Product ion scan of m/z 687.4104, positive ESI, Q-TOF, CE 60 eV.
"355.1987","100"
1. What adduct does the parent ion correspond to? [2M+Na]+
2. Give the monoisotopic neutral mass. 332.2100
3. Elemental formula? C19H28N2O3
4. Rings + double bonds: 7
